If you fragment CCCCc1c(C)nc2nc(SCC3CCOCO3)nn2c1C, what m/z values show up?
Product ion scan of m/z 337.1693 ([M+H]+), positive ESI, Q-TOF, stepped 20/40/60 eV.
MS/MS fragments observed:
337.170 999 C16H25N4O2S+
307.159 364 C15H23N4OS+
237.117 358 C11H17N4S+
205.145 274 C11H17N4+
161.083 164 C8H9N4+
289.148 115 C15H21N4S+
279.128 104 C13H19N4OS+
162.090 103
85.011 68 C4H5S+
164.131 59
277.148 48 C14H21N4S+
305.142 45 C15H21N4OS+
